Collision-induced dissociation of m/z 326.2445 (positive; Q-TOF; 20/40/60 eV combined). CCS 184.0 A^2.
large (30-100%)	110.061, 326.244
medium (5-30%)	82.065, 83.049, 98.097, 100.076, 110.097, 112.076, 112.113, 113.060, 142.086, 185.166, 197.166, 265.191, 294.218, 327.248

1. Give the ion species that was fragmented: [M+H]+
2. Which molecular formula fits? C17H31N3O3
3. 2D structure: CCC1CN(C(=O)C2(COC)CCNC2)CC1N1CCOCC1
